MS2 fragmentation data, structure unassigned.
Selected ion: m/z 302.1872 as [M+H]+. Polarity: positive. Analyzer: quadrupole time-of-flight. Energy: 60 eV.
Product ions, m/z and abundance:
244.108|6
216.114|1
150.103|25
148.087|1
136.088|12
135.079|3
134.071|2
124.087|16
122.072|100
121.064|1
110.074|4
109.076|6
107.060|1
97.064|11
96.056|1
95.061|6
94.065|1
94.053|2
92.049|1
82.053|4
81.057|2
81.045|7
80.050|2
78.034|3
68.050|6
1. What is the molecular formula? C17H23N3O2
2. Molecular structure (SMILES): CCc1ccc(OCc2nnc(C3CCC3)n2C)c(OC)c1
